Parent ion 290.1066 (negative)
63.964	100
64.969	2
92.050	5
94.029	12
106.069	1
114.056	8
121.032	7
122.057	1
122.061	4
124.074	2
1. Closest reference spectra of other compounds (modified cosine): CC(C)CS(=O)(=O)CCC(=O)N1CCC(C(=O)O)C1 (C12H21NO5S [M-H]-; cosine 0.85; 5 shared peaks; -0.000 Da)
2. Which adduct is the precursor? [M-H]-
3. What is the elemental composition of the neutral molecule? C12H21NO5S
4. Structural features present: carboxylic acid, amide, sulfone, pyrrolidine
5. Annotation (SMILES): CC(C)CS(=O)(=O)CCC(=O)N1CCCC1C(=O)O
6. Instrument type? Bruker timsTOF Pro 2
7. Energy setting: 60 eV
8. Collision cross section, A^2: 162.8
